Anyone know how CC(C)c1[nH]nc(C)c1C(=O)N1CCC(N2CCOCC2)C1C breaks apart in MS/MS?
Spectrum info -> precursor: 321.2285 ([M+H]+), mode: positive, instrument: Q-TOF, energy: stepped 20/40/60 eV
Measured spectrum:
151.087 = 100 "C8H11N2O+"
171.150 = 31 "C9H19N2O+"
321.229 = 16 "C17H29N4O2+"
123.056 = 7 "C6H7N2O+"
84.081 = 7 "C5H10N+"
123.092 = 5 "C7H11N2+"
136.063 = 5 "C7H8N2O+"
133.077 = 4 "C8H9N2+"
CCS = 175.7
